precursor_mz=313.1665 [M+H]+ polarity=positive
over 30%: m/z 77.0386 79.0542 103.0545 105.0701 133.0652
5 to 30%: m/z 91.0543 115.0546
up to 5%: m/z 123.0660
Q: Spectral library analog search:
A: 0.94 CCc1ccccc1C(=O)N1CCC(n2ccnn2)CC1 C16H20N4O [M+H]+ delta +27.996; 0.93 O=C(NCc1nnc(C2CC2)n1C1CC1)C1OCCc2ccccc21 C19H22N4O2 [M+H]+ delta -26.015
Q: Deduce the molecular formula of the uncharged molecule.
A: C17H20N4O2
Q: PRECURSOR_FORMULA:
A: C17H21N4O2+
Q: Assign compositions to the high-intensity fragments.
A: 133.0652 C9H9O+, 105.0701 C8H9+, 103.0545 C8H7+, 79.0542 C6H7+, 77.0386 C6H5+
Q: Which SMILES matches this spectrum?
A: C(=O)(C1OCCc2ccccc21)N1CCCCC1c1nc[nH]n1
Q: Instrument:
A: Bruker timsTOF Pro 2
Q: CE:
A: 60 eV
Q: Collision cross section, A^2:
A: 169.3
